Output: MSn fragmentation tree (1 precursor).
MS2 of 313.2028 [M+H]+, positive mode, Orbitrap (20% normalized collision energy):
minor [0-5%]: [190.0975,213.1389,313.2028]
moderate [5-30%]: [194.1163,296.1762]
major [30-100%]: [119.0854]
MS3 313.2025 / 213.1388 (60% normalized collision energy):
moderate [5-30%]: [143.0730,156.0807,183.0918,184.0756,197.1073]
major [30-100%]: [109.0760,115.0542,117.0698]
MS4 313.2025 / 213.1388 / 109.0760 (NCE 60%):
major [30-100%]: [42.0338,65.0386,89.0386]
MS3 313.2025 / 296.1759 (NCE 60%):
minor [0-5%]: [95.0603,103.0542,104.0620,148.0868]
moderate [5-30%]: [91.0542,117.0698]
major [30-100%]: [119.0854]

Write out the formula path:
C18H25N4O+, minus C4H8N2O gives C14H17N2+, minus C8H8 gives C6H9N2+
C18H25N4O+, minus H3N gives C18H22N3O+
{"formula": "C18H24N4O", "smiles": "c1ccc(CC)cc1CNC1CCC(=O)NC1c1cnn(C)c1"}
